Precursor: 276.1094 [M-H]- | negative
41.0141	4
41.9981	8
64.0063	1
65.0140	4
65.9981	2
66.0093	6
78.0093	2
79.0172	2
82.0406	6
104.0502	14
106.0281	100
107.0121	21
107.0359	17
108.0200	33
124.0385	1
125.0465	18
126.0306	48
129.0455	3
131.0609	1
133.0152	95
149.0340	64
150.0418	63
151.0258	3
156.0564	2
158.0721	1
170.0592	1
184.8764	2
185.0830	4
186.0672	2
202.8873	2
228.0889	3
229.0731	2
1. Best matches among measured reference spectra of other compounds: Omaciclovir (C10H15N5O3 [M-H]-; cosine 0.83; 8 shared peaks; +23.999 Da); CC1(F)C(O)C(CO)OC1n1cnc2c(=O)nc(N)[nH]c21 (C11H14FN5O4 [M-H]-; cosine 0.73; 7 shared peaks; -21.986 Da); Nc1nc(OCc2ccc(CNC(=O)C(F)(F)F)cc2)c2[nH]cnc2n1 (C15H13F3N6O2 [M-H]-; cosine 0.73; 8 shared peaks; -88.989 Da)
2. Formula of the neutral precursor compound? C12H15N5O3
3. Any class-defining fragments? 41.9981 = cyanate
4. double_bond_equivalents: 8
5. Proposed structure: C=C1C(CO)C(O)CC1n1cnc2c(=O)nc(N)[nH]c21
6. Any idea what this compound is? Entecavir
7. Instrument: Orbitrap ID-X
8. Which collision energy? NCE 60%
